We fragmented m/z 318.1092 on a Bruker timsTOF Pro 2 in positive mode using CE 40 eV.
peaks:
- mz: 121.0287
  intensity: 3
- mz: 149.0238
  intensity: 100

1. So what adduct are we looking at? [M+H]+
2. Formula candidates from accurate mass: C8H21ClN5O4P (-0.1 ppm), C15H15N3O5 (+2.4 ppm), C18H20ClNS (+4.5 ppm); 51 CHNOPSFCl formulas within 10 ppm
3. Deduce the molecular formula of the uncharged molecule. C15H15N3O5
4. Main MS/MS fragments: 149.0238 C8H5O3+; 121.0287 C7H5O2+
5. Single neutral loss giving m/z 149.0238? C7H11N3O2
6. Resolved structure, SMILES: Cc1nnc(C2COCCN2C(=O)c2cccc3c2OCO3)o1
